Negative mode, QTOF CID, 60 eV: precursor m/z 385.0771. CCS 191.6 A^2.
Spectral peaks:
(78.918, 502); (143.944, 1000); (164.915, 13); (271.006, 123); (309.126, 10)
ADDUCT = [M-H]-
FORMULA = C16H23BrN2O4
GROUPS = carboxylic acid, amide, aryl bromide
SMILES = CC(C)n1cc(Br)cc1C(=O)N(CCC(=O)O)C1CCOCC1
